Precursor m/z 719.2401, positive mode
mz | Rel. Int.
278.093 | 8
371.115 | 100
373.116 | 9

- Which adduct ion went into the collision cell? [2M+Na]+
- From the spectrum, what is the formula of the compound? C16H20N4O3S
- Groups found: amide, aniline nitrogen, sulfonamide, benzene ring, piperazine
- Identify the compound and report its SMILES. CNS(=O)(=O)c1ccccc1N1CCN(C(=O)c2ccc[nH]2)CC1
- MS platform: Bruker timsTOF Pro 2
- Which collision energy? 20/40/60 eV combined
- Collision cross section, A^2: 246.3
